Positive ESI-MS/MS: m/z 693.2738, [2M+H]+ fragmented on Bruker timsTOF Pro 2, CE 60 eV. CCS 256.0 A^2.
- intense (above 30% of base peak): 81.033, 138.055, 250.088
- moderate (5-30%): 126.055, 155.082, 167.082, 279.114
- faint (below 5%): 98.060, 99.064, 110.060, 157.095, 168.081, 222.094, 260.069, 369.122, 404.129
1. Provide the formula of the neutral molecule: C18H19FN2O4
2. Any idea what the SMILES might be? O=C(NCCOc1ccc(F)cc1)C1CC(=O)N(Cc2ccco2)C1
